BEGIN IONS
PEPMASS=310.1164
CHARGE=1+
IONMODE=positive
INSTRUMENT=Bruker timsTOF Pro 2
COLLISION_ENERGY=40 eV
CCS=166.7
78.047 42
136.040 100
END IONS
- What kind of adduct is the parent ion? [M+Na]+
- Neutral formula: C15H17N3O3
- Note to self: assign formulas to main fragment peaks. 136.040 C7H6NO2+, 78.047 C6H6+
- Functional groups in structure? tertiary amine, nitro, benzene ring
- Structure, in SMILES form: Cc1cc(CN(Cc2ccccc2[N+](=O)[O-])C2CC2)no1
